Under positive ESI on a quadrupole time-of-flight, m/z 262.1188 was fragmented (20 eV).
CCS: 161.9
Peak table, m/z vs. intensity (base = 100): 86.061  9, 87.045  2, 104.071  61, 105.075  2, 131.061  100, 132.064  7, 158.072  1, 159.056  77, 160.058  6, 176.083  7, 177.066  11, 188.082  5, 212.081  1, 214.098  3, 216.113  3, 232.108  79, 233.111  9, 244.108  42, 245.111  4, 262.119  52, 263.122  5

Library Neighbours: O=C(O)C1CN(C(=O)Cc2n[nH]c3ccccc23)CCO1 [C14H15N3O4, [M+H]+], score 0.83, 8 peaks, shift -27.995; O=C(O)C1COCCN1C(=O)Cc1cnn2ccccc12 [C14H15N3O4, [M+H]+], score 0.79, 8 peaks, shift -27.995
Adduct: [M+H]+
Candidate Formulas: C13H15N3O3 (+0.7 ppm), C9H19F3NO2P (+3.7 ppm), C12H20ClNO3 (-6.3 ppm); 15 CHNOPSFCl formulas within 10 ppm
Formula: C13H15N3O3
Neutral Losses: H2O (water) to 244.108; CH2O (formaldehyde) to 232.108
Smiles: O=C(Cc1n[nH]c2ccccc12)NCC1COCO1
